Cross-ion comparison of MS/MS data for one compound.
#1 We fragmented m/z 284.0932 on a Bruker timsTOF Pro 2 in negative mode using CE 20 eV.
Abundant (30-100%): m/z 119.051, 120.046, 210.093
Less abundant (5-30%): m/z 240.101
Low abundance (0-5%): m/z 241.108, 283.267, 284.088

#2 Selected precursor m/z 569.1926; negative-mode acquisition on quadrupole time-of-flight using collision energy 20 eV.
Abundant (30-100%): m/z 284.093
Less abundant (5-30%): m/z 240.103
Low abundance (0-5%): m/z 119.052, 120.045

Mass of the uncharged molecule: 285.1005 from 284.0932 as [M-H]-; 285.0999 from 569.1926 as [2M-H]-.
Question: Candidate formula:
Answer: C16H15NO4
Question: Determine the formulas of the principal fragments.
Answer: from the [M-H]- precursor, 210.093 C14H12NO-; 120.046 C7H6NO-; 119.051 C8H7O-
Question: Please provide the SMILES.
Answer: COc1ccc(CNC(=O)c2ccccc2)cc1C(=O)O
